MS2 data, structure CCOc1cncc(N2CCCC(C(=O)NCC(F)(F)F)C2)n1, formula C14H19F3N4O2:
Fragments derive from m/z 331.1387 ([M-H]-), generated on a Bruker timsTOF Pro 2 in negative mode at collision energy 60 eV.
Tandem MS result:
High (>30%): [134.036 [C6H4N3O-], 68.996 [CF3-], 136.052 [C6H6N3O-]]
Mid (5-30%): [120.020 [C5H2N3O-], 122.037 [C5H4N3O-], 174.066 [C9H8N3O-], 110.036 [C4H4N3O-], 148.052 [C7H6N3O-]]
CCS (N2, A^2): 178.3
